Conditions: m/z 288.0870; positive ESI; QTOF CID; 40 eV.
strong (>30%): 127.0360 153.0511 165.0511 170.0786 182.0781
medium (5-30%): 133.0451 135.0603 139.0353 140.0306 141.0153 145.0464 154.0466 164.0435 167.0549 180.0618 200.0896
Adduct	[M+H]+
Formula	C13H15F2NO2S
Smiles	CSCC(=O)NC1CCOC1c1ccc(F)c(F)c1
Name	rac-N-[(2R,3S)-2-(3,4-difluorophenyl)oxolan-3-yl]-2-(methylsulfanyl)acetamide
